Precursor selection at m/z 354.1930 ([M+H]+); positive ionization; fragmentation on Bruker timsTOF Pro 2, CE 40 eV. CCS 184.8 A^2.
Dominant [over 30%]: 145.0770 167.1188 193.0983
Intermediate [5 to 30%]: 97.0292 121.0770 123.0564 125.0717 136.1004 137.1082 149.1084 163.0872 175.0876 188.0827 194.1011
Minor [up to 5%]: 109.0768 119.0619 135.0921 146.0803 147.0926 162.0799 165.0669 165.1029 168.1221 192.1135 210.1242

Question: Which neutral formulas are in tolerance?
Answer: C19H23N5O2 (+1.6 ppm), C18H28ClN3O2 (-3.6 ppm), C11H28ClN9S (-5.6 ppm), C16H29F2NO3S (+6.0 ppm); 35 CHNOPSFCl formulas within 10 ppm
Question: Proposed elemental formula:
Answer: C19H23N5O2
Question: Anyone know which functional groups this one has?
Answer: amide; benzene ring; imidazole
Question: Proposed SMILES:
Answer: CCn1ccnc1C1OCCC1C(=O)NCc1nc2cc(C)ccc2[nH]1
